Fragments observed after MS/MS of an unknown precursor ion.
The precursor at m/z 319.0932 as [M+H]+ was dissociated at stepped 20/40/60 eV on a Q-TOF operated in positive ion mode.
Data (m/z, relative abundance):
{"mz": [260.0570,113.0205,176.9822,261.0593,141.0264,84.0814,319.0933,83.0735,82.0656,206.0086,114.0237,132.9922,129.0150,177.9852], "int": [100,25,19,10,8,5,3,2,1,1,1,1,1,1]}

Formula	C13H16F2N2O3S
Smiles	c1cc(F)c(F)c(S(=O)(=O)N2CCCCC2C(=O)NC)c1
